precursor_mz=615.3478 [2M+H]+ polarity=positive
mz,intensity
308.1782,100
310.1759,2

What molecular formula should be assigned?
C16H22FN3O2
Precursor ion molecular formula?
C32H45F2N6O4+
MS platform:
Bruker timsTOF Pro 2
Collision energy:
20 eV
Collision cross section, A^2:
238.2
